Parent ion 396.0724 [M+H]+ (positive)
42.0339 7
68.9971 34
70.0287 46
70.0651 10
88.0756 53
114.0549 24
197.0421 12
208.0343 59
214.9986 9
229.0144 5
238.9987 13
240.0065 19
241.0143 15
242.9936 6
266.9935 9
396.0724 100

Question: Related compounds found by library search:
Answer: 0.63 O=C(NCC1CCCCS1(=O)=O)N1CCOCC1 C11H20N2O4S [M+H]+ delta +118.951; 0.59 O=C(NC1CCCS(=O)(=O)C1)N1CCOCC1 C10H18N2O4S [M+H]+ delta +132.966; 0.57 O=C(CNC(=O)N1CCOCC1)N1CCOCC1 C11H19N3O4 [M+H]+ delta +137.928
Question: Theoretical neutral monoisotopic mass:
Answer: 395.0650
Question: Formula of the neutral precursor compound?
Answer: C21H17NO3S2
Question: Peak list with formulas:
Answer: 88.0756 C4H10NO+; 70.0651 C4H8N+; 70.0287 C3H4NO+
Question: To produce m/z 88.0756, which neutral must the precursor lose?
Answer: C17H8O2S2
Question: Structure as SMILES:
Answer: O=c1cc(-c2cccc3c2Sc2ccccc2S3)oc(N2CCOCC2)c1
Question: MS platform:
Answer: Orbitrap ID-X
Question: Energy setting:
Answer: stepped or merged NCE 20/60
